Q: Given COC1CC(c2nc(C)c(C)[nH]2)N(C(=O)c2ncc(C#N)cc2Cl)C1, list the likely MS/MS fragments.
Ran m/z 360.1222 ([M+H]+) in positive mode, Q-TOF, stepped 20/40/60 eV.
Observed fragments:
123.092 12 C7H11N2+
132.069 4 C8H8N2+
134.085 3 C8H10N2+
136.991 19 C6H2ClN2+
147.093 100 C9H11N2+
151.007 3 C7H4ClN2+
151.087 4 C8H11N2O+
164.986 6 C7H2ClN2O+
190.098 9 C10H12N3O+
220.028 19 C10H7ClN3O+
238.039 5
264.054 4 C12H11ClN3O2+
328.097 15 C16H15ClN5O+
360.123 48 C17H19ClN5O2+
CCS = 187.7
